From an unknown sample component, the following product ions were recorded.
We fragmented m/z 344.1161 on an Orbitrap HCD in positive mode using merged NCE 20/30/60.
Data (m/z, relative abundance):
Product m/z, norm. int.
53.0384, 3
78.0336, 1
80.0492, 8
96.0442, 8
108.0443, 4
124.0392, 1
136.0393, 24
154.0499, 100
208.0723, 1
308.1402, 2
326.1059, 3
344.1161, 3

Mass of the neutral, [M+H]+ basis: 344.1161 - 1.0073 = 343.1088 Da
formula_candidates=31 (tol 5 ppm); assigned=C18H18ClN3O2; error=+0.2 ppm; rdbe=11
Can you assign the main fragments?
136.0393 C7H6NO2+, loss of C11H13ClN2
108.0443 C6H6NO+, loss of C12H13ClN2O
96.0442 C5H6NO+, loss of C13H13ClN2O
80.0492 C5H6N+, loss of C13H13ClN2O2
53.0384 C4H5+, loss of C14H14ClN3O2
Bond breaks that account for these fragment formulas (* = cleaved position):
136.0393 *C(=O)c1cccn(C)c1=O
108.0443 *c1cccn(C)c1=O
96.0442 *c1cccn(*)c1=O
80.0492 *CCN(*)C1CC1
Our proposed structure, Cn1cccc(C(=O)N2CCN(C3CC3)c3ccc(Cl)cc32)c1=O, matches the formula C18H18ClN3O2.
